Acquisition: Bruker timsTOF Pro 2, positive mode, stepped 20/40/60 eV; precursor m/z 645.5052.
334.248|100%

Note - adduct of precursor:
[2M+Na]+
Q: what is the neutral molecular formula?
C17H33N3O2
